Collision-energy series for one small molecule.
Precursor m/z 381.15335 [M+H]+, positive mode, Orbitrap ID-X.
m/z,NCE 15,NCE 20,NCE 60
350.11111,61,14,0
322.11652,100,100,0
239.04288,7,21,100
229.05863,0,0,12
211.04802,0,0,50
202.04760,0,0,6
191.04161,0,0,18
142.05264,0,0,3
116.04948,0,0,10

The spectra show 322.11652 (C16H15F3N3O+) as the strongest signal at low energy, with 239.04288 (C11H6F3N2O+) taking its place at high energy.
Exercise: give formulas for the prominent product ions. 350.11111 C17H15F3N3O2+, 322.11652 C16H15F3N3O+, 239.04288 C11H6F3N2O+, 211.04802 C10H6F3N2+, 191.04161 C10H5F2N2+. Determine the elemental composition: C18H19F3N4O2. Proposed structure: CNC(=O)C1(NC(=O)c2cccc(-n3nccc3C(F)(F)F)c2)CCCC1.
